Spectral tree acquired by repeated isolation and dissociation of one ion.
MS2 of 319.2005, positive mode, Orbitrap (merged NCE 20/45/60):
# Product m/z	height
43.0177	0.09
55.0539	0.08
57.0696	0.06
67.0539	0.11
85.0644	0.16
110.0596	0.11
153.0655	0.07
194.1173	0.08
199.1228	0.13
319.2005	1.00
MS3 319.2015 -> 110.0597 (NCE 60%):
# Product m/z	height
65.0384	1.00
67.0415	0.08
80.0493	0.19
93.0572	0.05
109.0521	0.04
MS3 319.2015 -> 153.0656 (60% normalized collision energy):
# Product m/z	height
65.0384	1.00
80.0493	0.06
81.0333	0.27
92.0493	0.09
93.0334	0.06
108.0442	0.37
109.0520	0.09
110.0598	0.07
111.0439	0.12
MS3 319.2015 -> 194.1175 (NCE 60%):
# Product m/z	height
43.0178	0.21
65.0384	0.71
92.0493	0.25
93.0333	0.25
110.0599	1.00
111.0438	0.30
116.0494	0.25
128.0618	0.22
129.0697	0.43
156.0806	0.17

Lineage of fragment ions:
C18H27N2O3+ -(C12H19NO2)-> C6H8NO+
C18H27N2O3+ -(C11H18O)-> C7H9N2O2+
C18H27N2O3+ -(C7H11NO)-> C11H16NO2+
1. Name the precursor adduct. [M+H]+
2. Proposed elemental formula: C18H26N2O3
3. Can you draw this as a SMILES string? O=C(Nc1ccc(OCC2CCCO2)cc1)NC1CCCCC1
